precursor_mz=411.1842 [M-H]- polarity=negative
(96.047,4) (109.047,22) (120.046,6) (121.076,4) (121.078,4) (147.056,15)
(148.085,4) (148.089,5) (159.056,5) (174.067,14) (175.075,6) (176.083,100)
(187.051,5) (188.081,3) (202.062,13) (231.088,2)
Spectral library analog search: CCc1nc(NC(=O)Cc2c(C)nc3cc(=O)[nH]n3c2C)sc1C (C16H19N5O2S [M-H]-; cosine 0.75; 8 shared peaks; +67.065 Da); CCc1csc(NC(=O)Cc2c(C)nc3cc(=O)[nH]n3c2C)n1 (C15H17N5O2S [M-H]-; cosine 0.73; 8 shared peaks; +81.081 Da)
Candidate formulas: C22H25FN4O3 (+1.0 ppm), C24H28O6 (+7.0 ppm), C14H26F2N6O6 (+8.0 ppm), C13H29ClN8O5 (-8.4 ppm), C18H29FN6S2 (+8.6 ppm); 107 CHNOPSFCl formulas within 10 ppm
What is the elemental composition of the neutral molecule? C22H25FN4O3
Can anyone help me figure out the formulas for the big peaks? 176.083 C9H10N3O-, 147.056 C8H7N2O-, 109.047 C7H6F-
Elucidated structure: Cc1nc2cc(=O)[nH]n2c(C)c1CC(=O)N1CCC(O)(Cc2ccc(F)cc2)CC1
Instrument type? Bruker timsTOF Pro 2
Energy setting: 60 eV
Collision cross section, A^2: 190.8
